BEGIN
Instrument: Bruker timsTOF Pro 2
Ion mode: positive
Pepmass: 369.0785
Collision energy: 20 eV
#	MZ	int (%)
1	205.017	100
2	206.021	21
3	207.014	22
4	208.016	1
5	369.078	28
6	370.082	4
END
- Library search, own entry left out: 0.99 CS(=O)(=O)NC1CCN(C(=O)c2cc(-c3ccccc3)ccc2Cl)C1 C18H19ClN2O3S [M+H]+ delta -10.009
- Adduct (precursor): [M+H]+
- Possible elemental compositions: C14H14F5N2O2P (-0.2 ppm), C15H17ClN4O3S (+0.6 ppm), C10H20ClF2N2O6P (-0.9 ppm); 167 CHNOPSFCl formulas within 10 ppm
- Formula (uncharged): C15H17ClN4O3S
- Annotate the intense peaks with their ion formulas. 205.017 C10H6ClN2O+
- 2D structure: CS(=O)(=O)NC1CCN(C(=O)c2cnn(-c3ccc(Cl)cc3)c2)C1
